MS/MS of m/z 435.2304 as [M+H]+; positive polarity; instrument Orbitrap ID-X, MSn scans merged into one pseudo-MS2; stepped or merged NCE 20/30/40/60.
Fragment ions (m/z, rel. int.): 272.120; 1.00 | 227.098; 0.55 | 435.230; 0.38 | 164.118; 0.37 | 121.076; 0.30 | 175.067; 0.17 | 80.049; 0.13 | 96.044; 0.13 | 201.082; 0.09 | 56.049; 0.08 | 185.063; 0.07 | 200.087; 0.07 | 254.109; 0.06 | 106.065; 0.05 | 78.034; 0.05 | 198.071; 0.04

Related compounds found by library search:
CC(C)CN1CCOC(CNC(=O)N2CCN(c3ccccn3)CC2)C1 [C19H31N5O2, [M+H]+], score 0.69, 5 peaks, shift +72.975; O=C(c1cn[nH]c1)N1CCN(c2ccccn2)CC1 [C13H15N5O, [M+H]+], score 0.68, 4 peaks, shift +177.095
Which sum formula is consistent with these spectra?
C24H27FN6O
Elucidated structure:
O=C(c1cnn(-c2cccc(F)c2)c1C1CCNCC1)N1CCN(c2ccccn2)CC1
Library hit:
1-[1-(3-FLUOROPHENYL)-5-(PIPERIDIN-4-YL)-1H-PYRAZOLE-4-CARBONYL]-4-(PYRIDIN-2-YL)PIPERAZINE
